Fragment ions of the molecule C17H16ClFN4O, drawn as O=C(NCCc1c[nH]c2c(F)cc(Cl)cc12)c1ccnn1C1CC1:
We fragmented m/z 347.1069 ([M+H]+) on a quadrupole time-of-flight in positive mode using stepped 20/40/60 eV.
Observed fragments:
# +++ (above 30% of base peak)
95.0246 [C4H3N2O+] 135.0552 [C7H7N2O+] 161.0643 [C10H8FN+] 195.0251 196.0324 [C10H8ClFN+] 236.0640 347.1071 [C17H17ClFN4O+]
# ++ (5-30%)
133.0456 [C9H6F+] 160.0566 [C10H7FN+] 172.0564 182.0173 [C9H6ClFN+] 185.0643 186.0716 200.0874 201.0949 208.0271 220.0325
